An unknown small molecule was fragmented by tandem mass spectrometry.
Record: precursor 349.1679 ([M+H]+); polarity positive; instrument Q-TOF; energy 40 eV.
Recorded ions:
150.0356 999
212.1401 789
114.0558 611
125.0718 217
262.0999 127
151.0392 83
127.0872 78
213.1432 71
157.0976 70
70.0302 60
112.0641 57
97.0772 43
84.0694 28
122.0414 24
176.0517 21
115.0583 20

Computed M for [M+H]+: 349.1679 - 1.0073 = 348.1606
Mass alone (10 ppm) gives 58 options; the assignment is C17H21FN4O3, error +2.5 ppm, RDBE 9.
Explaining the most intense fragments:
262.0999 C13H13FN3O2+, loss of morpholine (C4H9NO)
157.0976 C7H13N2O2+, loss of C10H9FN2O
150.0356 C8H5FNO+, loss of C9H17N3O2
127.0872 C6H11N2O+, loss of C11H11FN2O2
114.0558 C5H8NO2+, loss of C12H14FN3O
112.0641 C5H8N2O+, loss of C12H14FN2O2
70.0302 C3H4NO+, loss of C14H18FN3O2
Bond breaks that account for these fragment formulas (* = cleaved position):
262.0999 *C(=O)N1CCN(Cc2nc3ccc(F)cc3o2)CC1
150.0356 *Cc1nc2ccc(F)cc2o1
127.0872 *CN1CCN(C(*)=O)CC1
114.0558 *C(=O)N1CCOCC1
What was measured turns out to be O=C(N1CCOCC1)N1CCN(Cc2nc3ccc(F)cc3o2)CC1, i.e. C17H21FN4O3.
